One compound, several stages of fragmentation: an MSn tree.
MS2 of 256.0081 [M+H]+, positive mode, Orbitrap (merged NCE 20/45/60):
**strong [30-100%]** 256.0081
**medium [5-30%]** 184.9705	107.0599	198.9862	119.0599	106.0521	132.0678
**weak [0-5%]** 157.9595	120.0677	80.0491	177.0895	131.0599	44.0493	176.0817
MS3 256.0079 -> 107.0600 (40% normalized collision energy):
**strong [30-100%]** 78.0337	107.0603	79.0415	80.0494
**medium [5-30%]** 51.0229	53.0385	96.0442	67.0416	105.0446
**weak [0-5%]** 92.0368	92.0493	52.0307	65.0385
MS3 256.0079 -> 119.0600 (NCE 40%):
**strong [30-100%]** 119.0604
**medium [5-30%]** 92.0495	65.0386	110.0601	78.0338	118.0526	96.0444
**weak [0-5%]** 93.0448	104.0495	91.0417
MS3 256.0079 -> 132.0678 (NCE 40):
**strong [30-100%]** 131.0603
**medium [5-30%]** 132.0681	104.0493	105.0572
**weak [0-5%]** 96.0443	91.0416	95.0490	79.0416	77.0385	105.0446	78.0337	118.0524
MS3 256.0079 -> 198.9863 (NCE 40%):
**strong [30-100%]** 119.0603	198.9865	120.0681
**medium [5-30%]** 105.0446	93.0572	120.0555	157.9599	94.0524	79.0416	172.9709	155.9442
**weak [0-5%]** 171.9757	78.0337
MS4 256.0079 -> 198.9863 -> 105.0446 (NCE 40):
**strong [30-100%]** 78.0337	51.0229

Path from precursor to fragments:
C9H11BrN3O+ -(C3H4BrNO)-> C6H7N2+
C9H11BrN3O+ -(C2H4BrNO)-> C7H7N2+
C9H11BrN3O+ -(CH3BrNO)-> C8H8N2+
C9H11BrN3O+ -(C2H3NO)-> C7H8BrN2+ -(CH3Br)-> C6H5N2+
Molecular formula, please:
C9H10BrN3O
SMILES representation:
O=C1CN(c2cncc(Br)c2)CCN1
